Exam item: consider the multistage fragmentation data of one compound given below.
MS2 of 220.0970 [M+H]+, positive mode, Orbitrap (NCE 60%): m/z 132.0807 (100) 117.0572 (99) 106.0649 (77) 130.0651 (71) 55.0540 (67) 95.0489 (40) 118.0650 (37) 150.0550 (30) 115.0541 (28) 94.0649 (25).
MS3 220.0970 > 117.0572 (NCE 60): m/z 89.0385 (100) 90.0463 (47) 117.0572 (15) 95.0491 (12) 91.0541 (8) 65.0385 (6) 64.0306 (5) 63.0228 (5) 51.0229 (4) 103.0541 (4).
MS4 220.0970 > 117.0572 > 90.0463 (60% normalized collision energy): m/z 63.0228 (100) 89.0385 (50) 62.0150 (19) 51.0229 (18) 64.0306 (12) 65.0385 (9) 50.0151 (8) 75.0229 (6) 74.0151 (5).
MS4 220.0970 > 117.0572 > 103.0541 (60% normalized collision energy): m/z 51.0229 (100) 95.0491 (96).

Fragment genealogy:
C12H14NO3+ -(C4H7O3)-> C8H7N+ -(CHN)-> C7H6+
C12H14NO3+ -(C4H7O3)-> C8H7N+ -(N)-> C8H7+
FORMULA: C12H13NO3
SMILES: c1(N2CCCCC2=O)ccc(C(=O)O)cc1
